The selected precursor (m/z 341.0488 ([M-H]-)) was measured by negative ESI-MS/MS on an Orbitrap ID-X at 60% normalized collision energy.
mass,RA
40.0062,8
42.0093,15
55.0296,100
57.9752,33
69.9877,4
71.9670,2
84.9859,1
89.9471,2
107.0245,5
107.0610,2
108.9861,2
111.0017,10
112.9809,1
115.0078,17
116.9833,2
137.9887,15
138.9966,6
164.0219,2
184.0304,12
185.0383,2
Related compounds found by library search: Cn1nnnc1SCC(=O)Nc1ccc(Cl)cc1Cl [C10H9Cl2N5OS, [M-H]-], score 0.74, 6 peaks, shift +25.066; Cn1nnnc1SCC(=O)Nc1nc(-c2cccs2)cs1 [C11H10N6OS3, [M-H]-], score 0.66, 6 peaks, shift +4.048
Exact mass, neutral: 342.0569
Which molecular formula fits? C11H14N6O3S2
Label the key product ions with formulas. 115.0078 C2H3N4S-, 111.0017 C4H3N2S-, 57.9752 CNS-
Connectivity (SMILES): CCOC(=O)c1sc(NC(=O)CSc2nnnn2C)nc1C
Identified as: Ethyl 4-methyl-2-[[2-(1-methyltetrazol-5-yl)sulfanylacetyl]amino]-1,3-thiazole-5-carboxylate
